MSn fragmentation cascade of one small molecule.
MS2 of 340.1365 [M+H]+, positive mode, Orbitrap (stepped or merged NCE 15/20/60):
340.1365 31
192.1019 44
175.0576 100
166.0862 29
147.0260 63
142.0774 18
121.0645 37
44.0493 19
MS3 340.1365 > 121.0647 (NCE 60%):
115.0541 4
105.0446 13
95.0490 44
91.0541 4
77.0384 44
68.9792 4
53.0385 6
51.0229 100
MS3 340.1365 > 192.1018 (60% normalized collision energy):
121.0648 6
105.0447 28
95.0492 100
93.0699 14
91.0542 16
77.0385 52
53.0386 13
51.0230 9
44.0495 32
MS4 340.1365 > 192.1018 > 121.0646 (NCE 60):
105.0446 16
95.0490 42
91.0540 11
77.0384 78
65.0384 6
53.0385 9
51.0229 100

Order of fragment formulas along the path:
C20H22NO2S+ -(C12H13NOS)-> C8H9O+
C20H22NO2S+ -(C9H8S)-> C11H14NO2+ -(C3H5NO)-> C8H9O+
{"formula": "C20H21NO2S", "smiles": "CC(Cc1csc2ccccc12)NC(=O)C(C)Oc1ccccc1", "name": "N-[1-(1-benzothiophen-3-yl)propan-2-yl]-2-phenoxypropanamide"}
